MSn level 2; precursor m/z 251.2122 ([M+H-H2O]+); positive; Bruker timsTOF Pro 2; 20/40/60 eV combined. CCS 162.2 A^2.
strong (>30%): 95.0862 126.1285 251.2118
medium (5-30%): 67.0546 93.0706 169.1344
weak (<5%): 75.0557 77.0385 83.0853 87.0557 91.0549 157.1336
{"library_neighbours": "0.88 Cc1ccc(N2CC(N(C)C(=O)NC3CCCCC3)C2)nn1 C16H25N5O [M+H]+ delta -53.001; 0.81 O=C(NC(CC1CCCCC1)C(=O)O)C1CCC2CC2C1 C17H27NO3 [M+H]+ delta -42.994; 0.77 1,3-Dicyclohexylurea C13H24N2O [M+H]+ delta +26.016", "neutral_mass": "268.2151", "formula": "C15H28N2O2", "fragments": "169.1344 C9H17N2O+; 126.1285 C8H16N+; 95.0862 C7H11+; 93.0706 C7H9+; 67.0546 C5H7+", "smiles": "CC(NC(=O)N(C)CC1CCCCC1O)C1CCC1"}
